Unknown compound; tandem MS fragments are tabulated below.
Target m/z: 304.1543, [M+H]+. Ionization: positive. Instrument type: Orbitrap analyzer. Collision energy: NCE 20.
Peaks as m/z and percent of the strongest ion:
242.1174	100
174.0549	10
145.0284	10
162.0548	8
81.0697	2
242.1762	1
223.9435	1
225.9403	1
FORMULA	C17H21NO4
SMILES	O=C(NCC1(OCCO)CCCC1)c1cc2ccccc2o1
